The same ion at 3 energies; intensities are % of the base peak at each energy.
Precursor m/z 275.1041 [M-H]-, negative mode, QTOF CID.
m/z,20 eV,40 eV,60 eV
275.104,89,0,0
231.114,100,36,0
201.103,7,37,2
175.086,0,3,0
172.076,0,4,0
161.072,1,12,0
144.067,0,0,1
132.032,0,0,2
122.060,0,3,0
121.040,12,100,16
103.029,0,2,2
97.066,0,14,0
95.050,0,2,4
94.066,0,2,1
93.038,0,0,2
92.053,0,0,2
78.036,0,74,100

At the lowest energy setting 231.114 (C13H15N2O2-) is the base peak; at the highest, 78.036 (C5H4N-) is.
{"fragments": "231.114 C13H15N2O2-; 201.103 C12H13N2O-; 161.072 C9H9N2O-; 121.040 C6H5N2O-; 97.066 C6H9O-; 78.036 C5H4N-", "formula": "C14H16N2O4", "smiles": "O=C(c1cccnc1)N1CC2COCCC2(C(=O)O)C1"}
